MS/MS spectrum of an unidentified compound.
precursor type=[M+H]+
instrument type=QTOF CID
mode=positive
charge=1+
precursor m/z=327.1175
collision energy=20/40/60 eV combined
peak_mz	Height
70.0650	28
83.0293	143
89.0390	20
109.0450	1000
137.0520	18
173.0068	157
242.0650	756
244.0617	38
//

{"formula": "C15H19FN2O3S", "smiles": "Cc1cc(F)cc(S(=O)(=O)N2CCCC2C(=O)NC2CC2)c1"}
